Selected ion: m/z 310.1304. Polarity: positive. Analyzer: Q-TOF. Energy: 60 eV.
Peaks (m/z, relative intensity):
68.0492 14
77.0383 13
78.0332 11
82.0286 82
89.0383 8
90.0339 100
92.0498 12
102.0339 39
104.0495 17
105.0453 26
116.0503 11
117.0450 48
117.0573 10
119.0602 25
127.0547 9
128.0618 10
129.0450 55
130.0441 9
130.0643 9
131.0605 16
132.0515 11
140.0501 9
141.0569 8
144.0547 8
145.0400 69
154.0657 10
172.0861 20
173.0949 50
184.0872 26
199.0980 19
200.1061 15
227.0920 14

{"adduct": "[M+H]+", "fragments": "199.0980 C11H11N4+; 184.0872 C11H10N3+; 172.0861 C10H10N3+; 129.0450 C8H5N2+; 104.0495 C7H6N+; 102.0339 C7H4N+; 90.0339 C6H4N+; 82.0286 C4H4NO+", "formula": "C16H15N5O2", "smiles": "Cc1cc(C(=O)Nc2cccc(-c3nc(C4CC4)n[nH]3)c2)on1"}
